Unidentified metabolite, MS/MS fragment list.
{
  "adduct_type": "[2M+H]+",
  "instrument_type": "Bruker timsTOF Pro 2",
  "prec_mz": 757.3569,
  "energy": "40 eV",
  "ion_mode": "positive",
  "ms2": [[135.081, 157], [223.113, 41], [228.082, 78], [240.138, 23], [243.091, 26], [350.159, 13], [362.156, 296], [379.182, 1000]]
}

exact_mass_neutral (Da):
378.1744
Deduce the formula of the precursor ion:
C46H47F2N4O4+
Formula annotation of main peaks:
228.082 C14H11FNO+
Which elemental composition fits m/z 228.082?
C14H11FNO+
So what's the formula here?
C23H23FN2O2
Calc. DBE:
13
Functional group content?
amide; secondary amine; benzene ring; aryl fluoride
Which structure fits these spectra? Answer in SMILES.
CCOc1cccc(CNCc2cccc(NC(=O)c3ccc(F)cc3)c2)c1
